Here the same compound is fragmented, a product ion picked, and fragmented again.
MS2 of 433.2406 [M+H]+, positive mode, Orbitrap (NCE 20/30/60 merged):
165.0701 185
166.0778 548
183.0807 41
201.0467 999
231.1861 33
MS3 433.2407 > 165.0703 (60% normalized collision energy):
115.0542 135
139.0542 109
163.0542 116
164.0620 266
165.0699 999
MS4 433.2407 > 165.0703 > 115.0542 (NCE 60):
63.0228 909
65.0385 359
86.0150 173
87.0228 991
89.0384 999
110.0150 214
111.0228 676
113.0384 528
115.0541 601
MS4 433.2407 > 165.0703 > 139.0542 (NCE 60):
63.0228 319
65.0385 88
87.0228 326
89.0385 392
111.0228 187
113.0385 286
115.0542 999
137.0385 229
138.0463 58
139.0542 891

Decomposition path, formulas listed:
C28H34ClN2+ -(C15H25ClN2)-> C13H9+ -(C4H2)-> C9H7+
C28H34ClN2+ -(C15H25ClN2)-> C13H9+ -(C2H2)-> C11H7+
Best-fit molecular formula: C28H33ClN2. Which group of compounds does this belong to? Benzenoids > Benzene and substituted derivatives > Diphenylmethanes. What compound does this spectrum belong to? Buclizine. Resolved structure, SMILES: CC(C)(C)c1ccc(CN2CCN(C(c3ccccc3)c3ccc(Cl)cc3)CC2)cc1.
